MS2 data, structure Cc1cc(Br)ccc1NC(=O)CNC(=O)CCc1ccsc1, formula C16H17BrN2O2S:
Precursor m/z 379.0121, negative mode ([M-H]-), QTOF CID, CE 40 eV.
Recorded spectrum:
78.920 33
137.006 2
183.977 32
194.027 2
222.987 20
240.999 100
